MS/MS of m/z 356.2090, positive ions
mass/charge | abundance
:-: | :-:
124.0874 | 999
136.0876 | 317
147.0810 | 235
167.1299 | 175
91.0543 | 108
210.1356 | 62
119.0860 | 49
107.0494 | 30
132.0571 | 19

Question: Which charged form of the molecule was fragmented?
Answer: [M+H]+
Question: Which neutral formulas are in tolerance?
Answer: C10H27FN9O2P (+2.2 ppm), C19H25N5O2 (+2.5 ppm), C14H25F4N5O (+6.2 ppm), C13H30ClN5O4 (+8.7 ppm), C17H24F3N5 (+9.4 ppm); 32 CHNOPSFCl formulas within 10 ppm
Question: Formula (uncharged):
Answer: C19H25N5O2
Question: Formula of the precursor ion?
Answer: C19H26N5O2+
Question: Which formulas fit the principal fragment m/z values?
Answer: 147.0810 C10H11O+; 136.0876 C7H10N3+; 124.0874 C6H10N3+
Question: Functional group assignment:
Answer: urea, benzene ring
Question: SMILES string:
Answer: CN(Cc1nnc(C2CC2)n1C)C(=O)NC1CCCOc2ccccc21
Question: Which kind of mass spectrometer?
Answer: Bruker timsTOF Pro 2
Question: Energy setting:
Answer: 40 eV
Question: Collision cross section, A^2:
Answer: 189.9
